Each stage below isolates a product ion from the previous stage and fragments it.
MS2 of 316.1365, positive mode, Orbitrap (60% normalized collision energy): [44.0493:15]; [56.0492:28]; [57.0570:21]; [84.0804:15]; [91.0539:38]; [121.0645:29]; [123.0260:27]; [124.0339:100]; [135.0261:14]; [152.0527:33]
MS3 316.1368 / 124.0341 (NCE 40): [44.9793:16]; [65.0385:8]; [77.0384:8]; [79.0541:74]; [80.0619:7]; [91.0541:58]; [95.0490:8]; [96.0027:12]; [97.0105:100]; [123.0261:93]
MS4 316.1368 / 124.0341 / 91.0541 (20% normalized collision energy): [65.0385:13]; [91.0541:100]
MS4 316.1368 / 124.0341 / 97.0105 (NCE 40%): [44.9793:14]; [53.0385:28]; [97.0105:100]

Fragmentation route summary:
C18H22NO2S+, minus C11H14NO2 gives C7H8S+, minus HS gives C7H7+
C18H22NO2S+, minus C11H14NO2 gives C7H8S+, minus C2H3 gives C5H5S+
Which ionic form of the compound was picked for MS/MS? [M+H]+. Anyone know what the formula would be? C18H21NO2S. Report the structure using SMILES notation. Cc1ccccc1OCC(=O)N1CCC(c2ccsc2)CC1.
